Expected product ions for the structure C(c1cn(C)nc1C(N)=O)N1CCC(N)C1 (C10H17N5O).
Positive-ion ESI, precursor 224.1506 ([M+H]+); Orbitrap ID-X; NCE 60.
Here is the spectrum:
138.0659 100, 123.0550 2, 110.0709 52, 95.0601 43, 93.0444 11, 83.0601 17
81.0444 2, 69.0444 19, 68.0492 19, 66.0336 16, 56.0493 8, 54.0336 19
44.0130 13, 42.0337 11
